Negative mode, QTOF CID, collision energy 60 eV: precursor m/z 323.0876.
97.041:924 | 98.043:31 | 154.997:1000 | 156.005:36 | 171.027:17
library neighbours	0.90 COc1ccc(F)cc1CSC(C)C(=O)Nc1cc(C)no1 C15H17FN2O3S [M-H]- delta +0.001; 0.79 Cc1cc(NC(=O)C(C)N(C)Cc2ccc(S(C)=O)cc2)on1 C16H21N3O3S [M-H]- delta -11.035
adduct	[M-H]-
candidate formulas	C15H15ClF2N4 (-1.4 ppm), C15H17FN2O3S (+1.5 ppm), C15H20N2O2S2 (-5.4 ppm); 74 CHNOPSFCl formulas within 10 ppm
formula	C15H17FN2O3S
fragments	156.005 C7H5FOS-, 154.997 C7H4FOS-
smiles	COc1ccc(CSC(C)C(=O)Nc2cc(C)no2)cc1F
